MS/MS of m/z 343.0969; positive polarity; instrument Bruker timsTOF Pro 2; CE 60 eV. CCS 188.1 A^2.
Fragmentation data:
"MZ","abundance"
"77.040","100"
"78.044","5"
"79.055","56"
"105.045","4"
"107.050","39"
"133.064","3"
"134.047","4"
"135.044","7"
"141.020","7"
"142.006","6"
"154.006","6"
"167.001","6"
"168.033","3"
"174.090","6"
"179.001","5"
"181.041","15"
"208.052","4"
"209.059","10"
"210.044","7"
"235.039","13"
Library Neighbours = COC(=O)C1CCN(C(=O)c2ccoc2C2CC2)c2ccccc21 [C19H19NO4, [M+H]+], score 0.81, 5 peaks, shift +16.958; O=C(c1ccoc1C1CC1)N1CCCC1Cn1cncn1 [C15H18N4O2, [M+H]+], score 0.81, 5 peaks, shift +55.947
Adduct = [M+H]+
Candidate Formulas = C16H20Cl2N2O2 (-1.6 ppm), C19H15FO5 (-2.1 ppm), C11H17ClF2N4O4 (-3.0 ppm), C17H15ClN4O2 (+3.7 ppm), C8H16F5N4O3P (+4.7 ppm); 99 CHNOPSFCl formulas within 10 ppm
Formula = C17H15ClN4O2
Diagnostic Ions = 77.040 = phenyl
Rdbe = 12
Name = N-[3-chloro-4-(5-methyl-1H-1,2,4-triazol-3-yl)phenyl]-2-cyclopropylfuran-3-carboxamide
Smiles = Cc1nc(-c2ccc(NC(=O)c3ccoc3C3CC3)cc2Cl)n[nH]1
